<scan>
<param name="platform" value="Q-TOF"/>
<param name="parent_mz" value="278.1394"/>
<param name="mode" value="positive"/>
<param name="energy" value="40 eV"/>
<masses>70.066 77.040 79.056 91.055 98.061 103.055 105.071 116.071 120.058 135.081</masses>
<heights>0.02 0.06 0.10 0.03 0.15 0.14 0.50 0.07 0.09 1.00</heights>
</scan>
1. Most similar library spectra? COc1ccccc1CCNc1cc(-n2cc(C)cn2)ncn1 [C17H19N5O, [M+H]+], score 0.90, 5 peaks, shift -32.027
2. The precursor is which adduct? [M+H]+
3. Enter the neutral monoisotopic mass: 277.1314
4. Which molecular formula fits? C15H19NO4
5. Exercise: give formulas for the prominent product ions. 135.081 C9H11O+; 105.071 C8H9+; 103.055 C8H7+; 98.061 C5H8NO+; 79.056 C6H7+
6. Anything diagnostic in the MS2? 91.055 = benzyl/tropylium, 77.040 = phenyl
7. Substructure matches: carboxylic acid, amide, methoxy, benzene ring, pyrrolidine
8. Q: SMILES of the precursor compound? COc1cccc(C(C)C(=O)N2CCC(C(=O)O)C2)c1
